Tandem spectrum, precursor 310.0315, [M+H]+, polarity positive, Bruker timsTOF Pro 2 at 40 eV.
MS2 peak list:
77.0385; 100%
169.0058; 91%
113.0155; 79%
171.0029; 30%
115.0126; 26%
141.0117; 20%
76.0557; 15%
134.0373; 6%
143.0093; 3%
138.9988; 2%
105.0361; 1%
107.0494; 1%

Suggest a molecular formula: C11H13ClFNO4S
Predicted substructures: carboxylic acid, sulfonamide, benzene ring, aryl chloride
Proposed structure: Cc1c(Cl)cc(S(=O)(=O)N(C)CCF)cc1C(=O)O
Substance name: 3-chloro-5-[(2-fluoroethyl)(methyl)sulfamoyl]-2-methylbenzoic acid
